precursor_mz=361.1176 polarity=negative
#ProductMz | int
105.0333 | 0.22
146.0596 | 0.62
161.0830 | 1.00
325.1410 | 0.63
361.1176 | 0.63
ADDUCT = [M+Cl]-
NEUTRAL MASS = 326.1491
CANDIDATE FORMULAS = C11H18F4N6O (+1.2 ppm), C16H18N6O2 (-2.8 ppm), C24H19F (+3.4 ppm); 25 CHNOPSFCl formulas within 5 ppm
FORMULA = C16H18N6O2
FRAGMENTS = 325.1410 C16H17N6O2-, 161.0830 C8H9N4-, 146.0596 C7H6N4-
NEUTRAL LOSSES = ClH (hydrogen chloride) to 325.1410
GROUPS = methoxy, urea, pyridine, pyrazole
SMILES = COc1ncccc1CNC(=O)Nc1cnc2c(c1)c(C)nn2C
INSTRUMENT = Orbitrap ID-X, MSn scans merged into one pseudo-MS2
COLLISION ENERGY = stepped or merged NCE 15/20/40/60
